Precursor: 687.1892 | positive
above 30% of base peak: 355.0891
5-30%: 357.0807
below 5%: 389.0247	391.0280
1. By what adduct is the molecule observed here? [2M+Na]+
2. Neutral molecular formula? C17H17FN2O2S
3. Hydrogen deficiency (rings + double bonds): 10
4. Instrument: Bruker timsTOF Pro 2
5. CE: 40 eV
6. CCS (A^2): 253.5
